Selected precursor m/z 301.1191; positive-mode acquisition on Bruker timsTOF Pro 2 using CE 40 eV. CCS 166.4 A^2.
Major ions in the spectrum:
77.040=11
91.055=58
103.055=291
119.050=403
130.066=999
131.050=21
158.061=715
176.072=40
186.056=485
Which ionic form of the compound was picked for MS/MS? [M+H]+
Give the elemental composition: C16H16N2O4
Top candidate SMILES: Cc1ccc(-c2ocnc2C(=O)N2CCC(C(=O)O)C2)cc1
